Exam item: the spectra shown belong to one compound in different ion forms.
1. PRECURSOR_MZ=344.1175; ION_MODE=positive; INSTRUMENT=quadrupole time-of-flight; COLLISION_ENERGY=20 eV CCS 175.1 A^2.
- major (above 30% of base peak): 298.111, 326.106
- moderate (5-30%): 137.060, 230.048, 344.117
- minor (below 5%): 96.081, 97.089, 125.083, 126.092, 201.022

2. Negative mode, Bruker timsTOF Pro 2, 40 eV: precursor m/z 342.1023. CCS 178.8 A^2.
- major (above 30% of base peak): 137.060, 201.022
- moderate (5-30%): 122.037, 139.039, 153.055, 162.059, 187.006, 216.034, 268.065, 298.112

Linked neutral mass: 343.1102 from 344.1175 as [M+H]+; 343.1096 from 342.1023 as [M-H]-
Molecular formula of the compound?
C15H21NO6S
Formula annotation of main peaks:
from the [M-H]- precursor, 298.112 C14H20NO4S-; 201.022 C8H9O4S-; 162.059 C6H12NO2S-; 137.060 C8H9O2-; 122.037 C7H6O2-
Identify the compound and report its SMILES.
COc1cc(OC)cc(S(=O)(=O)N2CCC(C(=O)O)C(C)C2)c1
